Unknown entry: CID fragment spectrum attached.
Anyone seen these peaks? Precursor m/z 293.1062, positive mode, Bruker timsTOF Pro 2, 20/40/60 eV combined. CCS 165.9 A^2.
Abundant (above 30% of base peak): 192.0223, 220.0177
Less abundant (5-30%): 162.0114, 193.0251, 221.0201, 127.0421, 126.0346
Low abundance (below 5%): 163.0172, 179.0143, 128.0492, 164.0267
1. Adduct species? [M+H]+
2. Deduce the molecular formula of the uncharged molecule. C15H17ClN2O2
3. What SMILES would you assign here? CC(C)(C)NC(=O)COc1ccc(Cl)c2cccnc12
